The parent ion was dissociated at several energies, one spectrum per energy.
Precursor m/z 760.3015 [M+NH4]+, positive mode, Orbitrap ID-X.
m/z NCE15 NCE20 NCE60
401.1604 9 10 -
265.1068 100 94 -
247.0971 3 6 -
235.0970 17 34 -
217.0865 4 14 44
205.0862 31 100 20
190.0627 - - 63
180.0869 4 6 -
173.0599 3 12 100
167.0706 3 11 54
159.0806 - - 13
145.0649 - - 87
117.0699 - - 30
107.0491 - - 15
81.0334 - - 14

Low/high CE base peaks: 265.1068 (C14H17O5+) / 173.0599 (C11H9O2+).
- Key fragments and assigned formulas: 265.1068 C14H17O5+, 235.0970 C13H15O4+, 217.0865 C13H13O3+, 205.0862 C12H13O3+, 190.0627 C11H10O3+, 173.0599 C11H9O2+, 167.0706 C9H11O3+, 159.0806 C11H11O+
- Which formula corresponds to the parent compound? C34H46O18
- Write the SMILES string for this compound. COc1cc(C2OCC3C(c4cc(OC)c(OC5OC(CO)C(O)C(O)C5O)c(OC)c4)OCC23)cc(OC)c1OC1OC(CO)C(O)C(O)C1O
- Name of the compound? Liriodendrin
